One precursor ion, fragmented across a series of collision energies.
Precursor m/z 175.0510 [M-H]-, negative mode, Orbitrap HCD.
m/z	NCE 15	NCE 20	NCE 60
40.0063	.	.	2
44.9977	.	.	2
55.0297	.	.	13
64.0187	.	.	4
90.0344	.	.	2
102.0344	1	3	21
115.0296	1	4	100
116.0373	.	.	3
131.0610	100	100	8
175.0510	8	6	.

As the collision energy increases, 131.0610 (C8H7N2-) gives way to 115.0296 (C7H3N2-) as the dominant ion.
fragments: 131.0610 C8H7N2-; 115.0296 C7H3N2-; 102.0344 C7H4N-
formula: C9H8N2O2
name: 2-Methyl-2H-indazole-3-carboxylic acid
smiles: Cn1nc2ccccc2c1C(=O)O
